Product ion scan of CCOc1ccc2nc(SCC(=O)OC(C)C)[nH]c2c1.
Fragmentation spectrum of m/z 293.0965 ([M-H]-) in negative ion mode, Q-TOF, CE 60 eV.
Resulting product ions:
s, > 30 %:
119.0257; 162.9976 [C7H3N2OS-]
m, 5–30 %:
92.0141; 132.0334 [C7H4N2O-]; 143.0253 [C8H3N2O-]; 148.0109 [C7H4N2S-]; 176.0053 [C8H4N2OS-]
w, ≤ 5 %:
174.9987 [C8H3N2OS-]
Ion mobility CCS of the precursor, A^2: 172.2
